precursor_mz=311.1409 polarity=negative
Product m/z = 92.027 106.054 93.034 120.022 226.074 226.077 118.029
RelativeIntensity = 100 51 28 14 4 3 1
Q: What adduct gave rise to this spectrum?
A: [M-H]-
Q: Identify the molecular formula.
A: C18H20N2O3
Q: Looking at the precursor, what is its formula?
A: C18H19N2O3-
Q: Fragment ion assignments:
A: 106.054 C6H6N2-, 93.034 C6H5O-, 92.027 C6H4O-
Q: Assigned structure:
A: O=C(Nc1ccc(NC2CCOCC2)cc1)c1ccccc1O
Q: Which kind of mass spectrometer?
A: Bruker timsTOF Pro 2
Q: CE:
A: 60 eV
Q: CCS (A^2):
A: 184.0
